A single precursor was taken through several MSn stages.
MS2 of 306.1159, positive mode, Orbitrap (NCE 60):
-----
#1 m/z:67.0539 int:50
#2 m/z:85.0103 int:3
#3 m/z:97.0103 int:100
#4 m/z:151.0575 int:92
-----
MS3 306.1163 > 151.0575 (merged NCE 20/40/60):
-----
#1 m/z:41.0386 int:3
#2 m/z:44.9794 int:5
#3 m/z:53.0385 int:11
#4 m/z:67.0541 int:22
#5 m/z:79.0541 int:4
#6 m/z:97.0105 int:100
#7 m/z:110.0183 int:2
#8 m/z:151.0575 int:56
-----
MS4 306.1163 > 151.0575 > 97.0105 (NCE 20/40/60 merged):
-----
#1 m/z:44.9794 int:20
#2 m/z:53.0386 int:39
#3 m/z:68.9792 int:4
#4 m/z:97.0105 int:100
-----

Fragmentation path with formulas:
C16H20NO3S+ -(C7H9NO3)-> C9H11S+ -(C4H6)-> C5H5S+
adduct	[M+H]+
formula	C16H19NO3S
smiles	c1csc(C2(C(=O)NCC(O)c3ccoc3)CCCC2)c1
